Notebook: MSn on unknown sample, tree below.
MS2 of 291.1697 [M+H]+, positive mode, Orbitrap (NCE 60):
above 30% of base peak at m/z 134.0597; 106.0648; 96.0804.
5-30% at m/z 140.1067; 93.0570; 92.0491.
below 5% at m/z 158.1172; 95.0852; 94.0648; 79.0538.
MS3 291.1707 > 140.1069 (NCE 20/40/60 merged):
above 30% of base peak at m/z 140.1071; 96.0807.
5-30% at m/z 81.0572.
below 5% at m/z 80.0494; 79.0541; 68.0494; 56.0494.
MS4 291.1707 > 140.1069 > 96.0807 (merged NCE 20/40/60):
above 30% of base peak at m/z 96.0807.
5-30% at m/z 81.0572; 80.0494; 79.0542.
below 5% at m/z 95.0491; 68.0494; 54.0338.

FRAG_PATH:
C16H23N2O3+ -(C8H9NO2)-> C8H14NO+ -(C2H4O)-> C6H10N+
- Proposed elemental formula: C16H22N2O3
- Any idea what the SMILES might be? O=C(O)CCC1CCCN(C(=O)CCc2cccnc2)C1
